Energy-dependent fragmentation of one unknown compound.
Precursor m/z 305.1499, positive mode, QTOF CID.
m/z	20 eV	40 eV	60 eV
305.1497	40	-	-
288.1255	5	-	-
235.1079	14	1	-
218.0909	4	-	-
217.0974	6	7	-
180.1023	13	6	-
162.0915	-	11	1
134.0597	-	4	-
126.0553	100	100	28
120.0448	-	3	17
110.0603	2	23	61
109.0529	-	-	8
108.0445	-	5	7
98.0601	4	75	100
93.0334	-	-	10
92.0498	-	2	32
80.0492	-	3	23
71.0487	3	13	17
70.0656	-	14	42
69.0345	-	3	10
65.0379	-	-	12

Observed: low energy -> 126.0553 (C6H8NO2+) base peak; high energy -> 98.0601 (C5H8NO+) base peak.
1. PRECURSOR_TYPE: [M+H]+
2. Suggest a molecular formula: C16H20N2O4
3. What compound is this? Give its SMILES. O=C1CC(C(=O)Nc2ccccc2OC2CCOC2)CCN1
